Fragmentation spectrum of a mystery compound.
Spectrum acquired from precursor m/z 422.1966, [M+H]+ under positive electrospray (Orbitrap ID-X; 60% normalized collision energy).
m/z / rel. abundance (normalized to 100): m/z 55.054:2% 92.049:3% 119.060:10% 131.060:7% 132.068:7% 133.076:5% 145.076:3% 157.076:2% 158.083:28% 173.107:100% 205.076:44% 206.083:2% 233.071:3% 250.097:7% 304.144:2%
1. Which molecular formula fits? C26H23N5O
2. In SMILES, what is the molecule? c1ccc2nc(-c3cccnc3)cc(C(=O)NC(c3nc4ccccc4[nH]3)C(C)C)c2c1
